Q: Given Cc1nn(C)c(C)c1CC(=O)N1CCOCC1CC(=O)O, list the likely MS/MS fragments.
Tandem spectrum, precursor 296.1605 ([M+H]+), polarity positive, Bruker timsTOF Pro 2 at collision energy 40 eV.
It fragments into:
{"peakList": [[82.065, 3], [86.060, 4], [123.093, 100], [151.088, 9], [169.097, 3]]}
Ion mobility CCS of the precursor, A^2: 168.8
